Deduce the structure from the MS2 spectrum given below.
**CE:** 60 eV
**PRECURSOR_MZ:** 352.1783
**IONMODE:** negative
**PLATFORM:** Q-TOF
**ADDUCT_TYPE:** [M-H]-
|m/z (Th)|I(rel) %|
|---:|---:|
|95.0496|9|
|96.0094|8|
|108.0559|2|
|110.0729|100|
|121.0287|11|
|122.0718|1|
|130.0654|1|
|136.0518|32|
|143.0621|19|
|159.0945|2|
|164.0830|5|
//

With [M-H]- as the ion type, we get M = 352.1783 + 1.0073 = 353.1856.
Against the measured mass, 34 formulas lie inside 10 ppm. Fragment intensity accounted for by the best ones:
C19H23N5O2 +1.1 ppm, 100%
C16H24FN5O3 -2.1 ppm, 100%
C17H28N3O3P -3.5 ppm, 100%
Fragment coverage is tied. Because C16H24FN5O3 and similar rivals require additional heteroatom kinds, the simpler C19H23N5O2 is chosen (+1.1 ppm; RDBE 11).
Peak-by-peak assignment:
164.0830 C8H10N3O-, loss of C11H12N2O
143.0621 C9H7N2-, loss of C10H15N3O2
136.0518 C6H6N3O-, loss of C13H16N2O
110.0729 C5H8N3-, loss of C14H14N2O2
Suggested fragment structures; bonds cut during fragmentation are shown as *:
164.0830 *CCC(=O)Nc1cc(CC)n[nH]1
136.0518 *C(=O)Nc1cc(CC)n[nH]1
110.0729 *Nc1cc(CC)n[nH]1
Formula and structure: C19H23N5O2; CCc1cc(NC(=O)CCc2nc(-c3ccc(C(C)C)cc3)no2)[nH]n1
